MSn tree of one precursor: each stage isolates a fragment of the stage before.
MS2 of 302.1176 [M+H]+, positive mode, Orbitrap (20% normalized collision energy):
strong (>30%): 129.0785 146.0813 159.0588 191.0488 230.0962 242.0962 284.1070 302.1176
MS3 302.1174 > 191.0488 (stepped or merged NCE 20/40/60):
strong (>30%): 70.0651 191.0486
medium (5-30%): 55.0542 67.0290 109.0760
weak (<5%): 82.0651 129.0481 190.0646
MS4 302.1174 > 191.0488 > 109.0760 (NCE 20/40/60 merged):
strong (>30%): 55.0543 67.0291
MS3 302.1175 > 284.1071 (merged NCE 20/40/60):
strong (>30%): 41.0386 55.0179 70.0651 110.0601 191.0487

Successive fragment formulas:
C12H20N3O4S+ -(H2O)-> C12H18N3O3S+
Q: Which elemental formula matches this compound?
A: C12H19N3O4S
Q: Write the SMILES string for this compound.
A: CC(C)c1ncc(S(=O)(=O)N(CCC(=O)O)C2CC2)[nH]1
